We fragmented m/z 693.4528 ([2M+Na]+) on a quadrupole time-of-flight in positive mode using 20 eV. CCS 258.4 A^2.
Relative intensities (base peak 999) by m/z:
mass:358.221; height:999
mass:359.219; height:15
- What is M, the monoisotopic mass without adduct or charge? 335.2321
- Formula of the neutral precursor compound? C17H29N5O2
- Assign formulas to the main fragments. 358.221 C17H29N5NaO2+
